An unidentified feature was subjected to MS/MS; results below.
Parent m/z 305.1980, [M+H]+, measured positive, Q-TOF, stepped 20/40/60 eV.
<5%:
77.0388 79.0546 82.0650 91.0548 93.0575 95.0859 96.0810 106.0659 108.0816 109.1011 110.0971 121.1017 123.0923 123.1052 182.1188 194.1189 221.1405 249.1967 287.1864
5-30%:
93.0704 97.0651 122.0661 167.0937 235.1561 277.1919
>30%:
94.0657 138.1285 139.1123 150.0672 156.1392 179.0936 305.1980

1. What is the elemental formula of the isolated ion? C16H25N4O2+
2. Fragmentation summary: 179.0936 C8H11N4O+; 156.1392 C9H18NO+; 138.1285 C9H16N+
3. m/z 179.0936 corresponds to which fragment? C8H11N4O+
4. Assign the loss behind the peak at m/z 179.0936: C8H14O
5. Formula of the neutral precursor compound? C16H24N4O2
6. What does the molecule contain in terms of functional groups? amide
7. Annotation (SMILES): CC1(C)CN(C(=O)C2CCCc3[nH]nnc32)C1C1CCCO1
8. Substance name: 4-[3,3-dimethyl-2-(oxolan-2-yl)azetidine-1-carbonyl]-4,5,6,7-tetrahydro-1H-1,2,3-benzotriazole
